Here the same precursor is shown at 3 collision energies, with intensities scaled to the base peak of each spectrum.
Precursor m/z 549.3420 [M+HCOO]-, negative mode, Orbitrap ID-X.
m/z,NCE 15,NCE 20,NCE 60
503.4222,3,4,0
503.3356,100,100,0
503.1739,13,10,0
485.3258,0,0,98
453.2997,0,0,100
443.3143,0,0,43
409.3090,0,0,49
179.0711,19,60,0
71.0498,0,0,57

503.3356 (C30H47O6-) is most intense at low collision energy but is overtaken by 453.2997 (C29H41O4-) at high collision energy.
Question: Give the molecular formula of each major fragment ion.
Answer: 503.3356 C30H47O6-; 485.3258 C30H45O5-; 453.2997 C29H41O4-; 443.3143 C28H43O4-; 409.3090 C28H41O2-; 71.0498 C4H7O-
Question: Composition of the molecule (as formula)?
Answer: C30H48O6
Question: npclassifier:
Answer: Terpenoids; Triterpenoids
Question: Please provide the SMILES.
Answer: CC1CCC2(C(=O)O)CCC3(C)C(=CCC4C5(C)CC(O)C(O)C(C)(CO)C5CCC43C)C2C1(C)O
Question: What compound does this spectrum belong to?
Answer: Myrianthic acid
